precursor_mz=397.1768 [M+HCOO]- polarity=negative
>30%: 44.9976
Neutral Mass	352.1787
Formula	C21H24N2O3
Smiles	COc1ccc(N2CC(CNC(=O)CCc3ccccc3)CC2=O)cc1
Instrument	Orbitrap ID-X
Collision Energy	NCE 60
